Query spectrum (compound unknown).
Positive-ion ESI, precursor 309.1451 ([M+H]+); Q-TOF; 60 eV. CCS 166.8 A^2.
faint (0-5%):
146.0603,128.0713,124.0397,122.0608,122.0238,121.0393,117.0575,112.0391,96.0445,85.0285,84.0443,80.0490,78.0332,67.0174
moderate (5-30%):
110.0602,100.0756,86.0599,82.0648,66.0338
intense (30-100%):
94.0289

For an [M+H]+ ion, the uncharged species has mass 309.1451 - 1.0073 = 308.1378 Da.
Got 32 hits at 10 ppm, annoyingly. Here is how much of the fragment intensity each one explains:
C15H20N2O5 +2.0 ppm, 100%
C9H21N6O4P +5.3 ppm, 95%
C13H17FN6O2 -6.1 ppm, 100%
C14H21N4O2P -7.8 ppm, 100%
C15H21ClN4O -8.3 ppm, 96%
Tied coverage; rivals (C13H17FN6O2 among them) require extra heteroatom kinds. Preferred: C15H20N2O5, +2.0 ppm, RDBE 7.
Reading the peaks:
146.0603 C9H8NO+, loss of C6H13NO4
110.0602 C6H8NO+, loss of C9H13NO4
100.0756 C5H10NO+, loss of C10H11NO4; methylene-morpholinium
94.0289 C5H4NO+, loss of C10H17NO4
86.0599 C4H8NO+, loss of C11H13NO4
82.0648 C5H8N+, loss of C10H13NO5
66.0338 C4H4N+, loss of C11H17NO5
Which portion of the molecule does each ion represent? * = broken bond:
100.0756 *CC1CN(*)CCO1
94.0289 *Oc1cccnc1*
86.0599 *C1CN(*)CCO1
Final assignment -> 2-{4-[3-(propan-2-yloxy)pyridine-2-carbonyl]morpholin-2-yl}acetic acid, C15H20N2O5, CC(C)Oc1cccnc1C(=O)N1CCOC(CC(=O)O)C1
Because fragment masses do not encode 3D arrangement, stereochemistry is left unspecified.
